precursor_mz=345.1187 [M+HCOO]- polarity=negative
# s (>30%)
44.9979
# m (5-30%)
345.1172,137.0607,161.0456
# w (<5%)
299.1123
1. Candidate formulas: C14H20O7 (-1.4 ppm), C8H21N4O6P (+2.1 ppm), C13H15F3N4O (+2.3 ppm), C11H12N10O (+3.1 ppm); 19 CHNOPSFCl formulas within 5 ppm
2. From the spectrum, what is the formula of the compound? C14H20O7
3. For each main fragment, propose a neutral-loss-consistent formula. 161.0456 C6H9O5-, 137.0607 C8H9O2-, 44.9979 CHO2-
4. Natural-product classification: Shikimates and Phenylpropanoids / Phenylethanoids (C6-C2)
5. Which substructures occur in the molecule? alcohol; glycoside; benzene ring
6. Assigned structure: OCCc1ccc(OC2OC(CO)C(O)C(O)C2O)cc1
7. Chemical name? Icariside D2
8. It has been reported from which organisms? Rhodiola crenulata
9. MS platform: Orbitrap ID-X
10. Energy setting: stepped or merged NCE 15/20/60
